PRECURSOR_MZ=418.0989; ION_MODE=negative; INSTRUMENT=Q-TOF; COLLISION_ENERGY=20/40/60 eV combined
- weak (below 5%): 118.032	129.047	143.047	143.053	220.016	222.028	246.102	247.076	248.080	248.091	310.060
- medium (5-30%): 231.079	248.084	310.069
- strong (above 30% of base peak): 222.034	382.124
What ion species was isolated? [M+Cl]-
What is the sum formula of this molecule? C20H21N3O3S
Best-matching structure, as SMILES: CS(=O)(=O)c1ccc2ncnc(NCc3ccccc3OC3CCC3)c2c1
